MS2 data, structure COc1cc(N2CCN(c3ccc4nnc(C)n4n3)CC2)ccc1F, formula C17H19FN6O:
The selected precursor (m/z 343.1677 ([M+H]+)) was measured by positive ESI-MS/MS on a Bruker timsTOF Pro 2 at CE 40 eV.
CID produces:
[135.067,100] "C6H7N4+"
[166.066,48] "C9H9FNO+"
[343.169,33] "C17H20FN6O+"
[180.082,22] "C10H11FNO+"
[176.093,21] "C8H10N5+"
[260.121,21]
[209.109,20] "C11H14FN2O+"
[154.066,20] "C8H9FNO+"
[152.051,19] "C8H7FNO+"
[162.078,17] "C7H8N5+"
[168.082,14] "C9H11FNO+"
[137.064,10] "C8H8FN+"
[181.079,10] "C9H10FN2O+"
[208.100,10]
[245.096,9]
[138.035,8] "C7H5FNO+"
[107.060,5]
[207.094,5] "C11H12FN2O+"
[182.098,5] "C10H13FNO+"
[125.040,4] "C7H6FO+"
